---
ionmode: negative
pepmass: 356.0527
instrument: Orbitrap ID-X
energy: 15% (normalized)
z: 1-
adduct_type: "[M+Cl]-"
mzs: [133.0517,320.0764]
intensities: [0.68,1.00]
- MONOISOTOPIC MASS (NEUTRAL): 321.0837
- Possible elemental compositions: C12H15N7S2 (+0.8 ppm), C14H10F3N5O (-1.4 ppm), C11H19F4NOS2 (-3.5 ppm), C16H14ClF2N3 (-3.5 ppm); 33 CHNOPSFCl formulas within 5 ppm
- Best-fit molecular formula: C14H10F3N5O
- Any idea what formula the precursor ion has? C14H10ClF3N5O-
- What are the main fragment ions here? 320.0764 C14H9F3N5O-; 133.0517 C6H5N4-
- Structure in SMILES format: O=C(Nc1cccc(C(F)(F)F)c1)Nc1cccn2ncnc12
- Compound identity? 3-{[1,2,4]TRIAZOLO[1,5-A]PYRIDIN-8-YL}-1-[3-(TRIFLUOROMETHYL)PHENYL]UREA
